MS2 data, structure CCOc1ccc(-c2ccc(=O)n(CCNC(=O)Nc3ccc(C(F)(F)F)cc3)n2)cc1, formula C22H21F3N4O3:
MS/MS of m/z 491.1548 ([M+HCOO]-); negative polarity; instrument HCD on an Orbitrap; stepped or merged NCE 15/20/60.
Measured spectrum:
intense (above 30% of base peak): 160.0370,445.1484 [C22H20F3N4O3-],186.0424
moderate (5-30%): 215.0815,229.0583,158.0364,41.9980 [CNO-],203.0429
faint (below 5%): 44.9976,133.0288
